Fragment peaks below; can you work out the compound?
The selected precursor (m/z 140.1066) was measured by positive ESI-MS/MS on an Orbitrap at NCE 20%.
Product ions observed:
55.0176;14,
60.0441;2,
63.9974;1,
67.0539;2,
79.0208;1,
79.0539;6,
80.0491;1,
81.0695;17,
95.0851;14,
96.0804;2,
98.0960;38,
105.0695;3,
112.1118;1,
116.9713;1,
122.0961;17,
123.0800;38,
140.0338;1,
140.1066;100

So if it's [M+H-H2O]+, the molecule itself is 140.1066 + 17.0033 = 157.1099 Da.
A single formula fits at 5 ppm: C8H15NO2 (-2.5 ppm; RDBE 2).
Subformula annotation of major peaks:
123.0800 C8H11O+, loss of ammonia (H3N)
122.0961 C8H12N+, loss of water (H2O)
98.0960 C6H12N+, loss of C2H2O
95.0851 C7H11+, loss of CH3NO
81.0695 C6H9+, loss of C2H5NO
Fragment-to-structure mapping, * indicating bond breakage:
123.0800 *CC1(CC(*)=O)CCCC1
98.0960 *C1(CN)CCCC1
95.0851 *CC1(C*)CCCC1
On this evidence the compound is Gababutin (C8H15NO2), SMILES C1CCC(CN)(CC(=O)O)C1.
